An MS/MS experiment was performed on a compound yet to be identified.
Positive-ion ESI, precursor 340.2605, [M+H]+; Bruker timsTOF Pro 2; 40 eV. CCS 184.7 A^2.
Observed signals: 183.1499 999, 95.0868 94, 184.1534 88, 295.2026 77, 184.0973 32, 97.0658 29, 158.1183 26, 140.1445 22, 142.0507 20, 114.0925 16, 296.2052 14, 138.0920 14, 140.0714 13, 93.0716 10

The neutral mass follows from [M+H]+ as 340.2605 - 1.0073 = 339.2532 Da.
Considering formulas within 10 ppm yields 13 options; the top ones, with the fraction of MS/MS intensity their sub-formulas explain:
C18H33N3O3 +3.0 ppm, 86%
C16H35F2N3S +3.7 ppm, 10%
C12H34N7O2P +6.1 ppm, 12%
C11H30FN9O2 +7.6 ppm, 10%
Formula C18H33N3O3 matches the most product ion signal (+3.0 ppm, 4 rings plus double bonds).
Reading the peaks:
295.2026 C16H27N2O3+, loss of dimethylamine or ethylamine (C2H7N)
184.0973 C9H14NO3+, loss of C9H20N2
183.1499 C10H19N2O+, loss of C8H15NO2
95.0868 C7H11+, loss of C11H23N3O3
Portions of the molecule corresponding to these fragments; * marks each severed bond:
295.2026 *CC1(CNC(=O)N2CCOC3(CCOC3C)C2)CCCC1
184.0973 *C(=O)N1CCOC2(CCOC2C)C1
183.1499 *C(=O)NCC1(CN(C)C)CCCC1
95.0868 *CC1(C*)CCCC1
The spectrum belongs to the C18H33N3O3 compound C1CC2(CN(C(=O)NCC3(CN(C)C)CCCC3)CCO2)C(C)O1.
